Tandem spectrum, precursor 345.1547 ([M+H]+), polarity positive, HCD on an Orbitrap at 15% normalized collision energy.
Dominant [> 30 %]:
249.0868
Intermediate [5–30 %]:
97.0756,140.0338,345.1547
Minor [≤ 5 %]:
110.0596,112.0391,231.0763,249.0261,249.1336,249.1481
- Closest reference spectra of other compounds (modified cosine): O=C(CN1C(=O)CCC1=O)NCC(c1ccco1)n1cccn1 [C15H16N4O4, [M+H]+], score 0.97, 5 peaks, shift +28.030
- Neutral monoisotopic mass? 344.1485
- Formula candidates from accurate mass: C11H21N8O3P (0.0 ppm), C18H21FN4S (+1.0 ppm), C10H25FN6O2S2 (+2.8 ppm), C17H20N4O4 (-3.0 ppm), C16H28Cl2F2O (-3.2 ppm); 31 CHNOPSFCl formulas within 5 ppm
- Anyone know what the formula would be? C17H20N4O4
- Assign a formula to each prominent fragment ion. 249.0868 C12H13N2O4+, 140.0338 C6H6NO3+, 97.0756 C5H9N2+
- Putative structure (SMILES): Cc1cc(C)n(C(CNC(=O)CN2C(=O)CCC2=O)c2ccco2)n1
